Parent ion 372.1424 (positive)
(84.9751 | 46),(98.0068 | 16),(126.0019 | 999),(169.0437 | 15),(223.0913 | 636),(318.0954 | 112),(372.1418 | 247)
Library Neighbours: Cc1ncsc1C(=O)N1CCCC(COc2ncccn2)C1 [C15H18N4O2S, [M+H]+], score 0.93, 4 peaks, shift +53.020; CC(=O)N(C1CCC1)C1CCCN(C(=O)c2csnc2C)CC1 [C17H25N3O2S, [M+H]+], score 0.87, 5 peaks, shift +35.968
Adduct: [M+H]+
Neutral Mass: 371.1337
Formula: C16H25N3O3S2
Fragments: 318.0954 C12H20N3O3S2+; 223.0913 C11H15N2OS+; 126.0019 C5H4NOS+
Smiles: Cc1nscc1C(=O)N1CCCC(N(C2CCC2)S(C)(=O)=O)CC1
Instrument: Bruker timsTOF Pro 2
Collision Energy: 20/40/60 eV combined
